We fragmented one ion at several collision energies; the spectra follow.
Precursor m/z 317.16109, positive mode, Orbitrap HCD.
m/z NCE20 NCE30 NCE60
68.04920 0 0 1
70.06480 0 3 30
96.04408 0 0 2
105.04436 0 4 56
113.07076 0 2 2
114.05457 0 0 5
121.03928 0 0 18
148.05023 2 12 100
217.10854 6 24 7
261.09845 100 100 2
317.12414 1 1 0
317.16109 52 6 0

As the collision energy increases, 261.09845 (C12H13N4O3+) gives way to 148.05023 (C7H6N3O+) as the dominant ion.
Question: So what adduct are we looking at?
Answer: [M+H]+
Question: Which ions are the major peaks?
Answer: 261.09845 C12H13N4O3+, 217.10854 C11H13N4O+, 148.05023 C7H6N3O+, 121.03928 C6H5N2O+, 105.04436 C6H5N2+, 70.06480 C4H8N+
Question: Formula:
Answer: C16H20N4O3
Question: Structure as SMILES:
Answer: C1CCN(C(=O)OC(C)(C)C)C1c1nc(-c2ccncc2)no1
